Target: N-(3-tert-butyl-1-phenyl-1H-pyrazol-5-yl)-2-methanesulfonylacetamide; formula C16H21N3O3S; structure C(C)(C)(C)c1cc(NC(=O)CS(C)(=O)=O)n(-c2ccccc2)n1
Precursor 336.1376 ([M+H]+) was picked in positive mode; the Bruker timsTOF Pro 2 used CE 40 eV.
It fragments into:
Big peaks: 139.1113,124.0877,166.0983,242.1292
Mid-size peaks: 214.1349,186.0666,336.1379,216.1492,160.0874,280.0753,215.1411
Small peaks: 257.1525,239.1419,173.0951,200.1185,110.0354
CCS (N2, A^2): 181.4
